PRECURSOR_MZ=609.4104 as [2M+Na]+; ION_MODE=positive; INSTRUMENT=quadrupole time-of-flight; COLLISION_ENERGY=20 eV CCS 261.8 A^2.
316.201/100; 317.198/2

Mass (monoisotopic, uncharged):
293.2103
Molecular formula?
C16H27N3O2
Ion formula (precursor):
C32H54N6NaO4+
